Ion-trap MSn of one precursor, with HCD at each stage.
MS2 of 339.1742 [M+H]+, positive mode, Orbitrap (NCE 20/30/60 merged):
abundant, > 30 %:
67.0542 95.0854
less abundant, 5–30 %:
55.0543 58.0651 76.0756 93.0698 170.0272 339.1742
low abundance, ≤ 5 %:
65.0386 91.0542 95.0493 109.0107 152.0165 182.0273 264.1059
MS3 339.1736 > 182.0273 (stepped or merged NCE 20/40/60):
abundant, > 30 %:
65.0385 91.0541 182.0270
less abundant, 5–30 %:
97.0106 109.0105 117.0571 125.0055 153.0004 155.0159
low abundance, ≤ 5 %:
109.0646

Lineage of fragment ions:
C17H27N2O3S+ -(C9H19NO)-> C8H8NO2S+
{"formula": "C17H26N2O3S", "smiles": "CN(CCO)S(=O)(=O)c1ccccc1CNC1CCC12CCC2"}
